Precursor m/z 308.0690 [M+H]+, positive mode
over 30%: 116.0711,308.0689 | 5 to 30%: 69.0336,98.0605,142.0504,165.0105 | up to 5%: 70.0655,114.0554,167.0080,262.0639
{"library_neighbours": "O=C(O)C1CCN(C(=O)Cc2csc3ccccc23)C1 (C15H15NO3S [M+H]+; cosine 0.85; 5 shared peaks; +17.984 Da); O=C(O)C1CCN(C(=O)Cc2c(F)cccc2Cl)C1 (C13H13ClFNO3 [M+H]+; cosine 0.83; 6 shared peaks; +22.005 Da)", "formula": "C15H14ClNO4", "precursor_ion": "C15H15ClNO4+", "fragments": "165.0105 C9H6ClO+, 142.0504 C6H8NO3+, 116.0711 C5H10NO2+, 98.0605 C5H8NO+, 69.0336 C4H5O+", "smiles": "O=C(O)C1(C)CN(C(=O)Cc2coc3cc(Cl)ccc23)C1", "name": "1-[2-(6-chloro-1-benzofuran-3-yl)acetyl]-3-methylazetidine-3-carboxylic acid", "instrument": "Bruker timsTOF Pro 2", "collision_energy": "20 eV", "ccs": "172.4"}
